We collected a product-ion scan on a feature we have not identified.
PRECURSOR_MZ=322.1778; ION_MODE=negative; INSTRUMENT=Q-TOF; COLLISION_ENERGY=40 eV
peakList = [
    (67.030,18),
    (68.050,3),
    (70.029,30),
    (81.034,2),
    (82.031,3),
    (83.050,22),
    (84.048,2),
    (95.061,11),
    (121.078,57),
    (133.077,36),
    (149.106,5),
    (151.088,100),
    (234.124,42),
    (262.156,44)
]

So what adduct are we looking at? [M-H]-
Empirical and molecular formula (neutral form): C16H25N3O4
Structure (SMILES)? CCn1nccc1C1OCCCC1CNC(=O)C1(CO)COC1
